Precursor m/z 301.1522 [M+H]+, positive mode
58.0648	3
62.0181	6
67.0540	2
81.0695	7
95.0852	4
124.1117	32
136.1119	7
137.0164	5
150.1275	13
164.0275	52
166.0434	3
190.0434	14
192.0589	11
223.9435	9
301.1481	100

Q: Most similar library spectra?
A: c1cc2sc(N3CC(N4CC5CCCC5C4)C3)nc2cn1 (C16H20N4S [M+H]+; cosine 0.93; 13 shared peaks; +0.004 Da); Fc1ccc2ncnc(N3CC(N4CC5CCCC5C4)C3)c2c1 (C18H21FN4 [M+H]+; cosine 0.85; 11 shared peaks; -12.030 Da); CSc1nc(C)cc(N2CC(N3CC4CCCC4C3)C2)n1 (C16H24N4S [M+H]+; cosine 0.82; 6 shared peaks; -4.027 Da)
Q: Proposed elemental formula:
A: C15H19F3N2O
Q: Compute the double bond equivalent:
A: 6
Q: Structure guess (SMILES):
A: O=C(CN1CCC(C(F)(F)F)CC1)NCc1ccccc1
Q: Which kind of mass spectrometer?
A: Orbitrap ID-X
Q: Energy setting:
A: NCE 20/45/60 merged
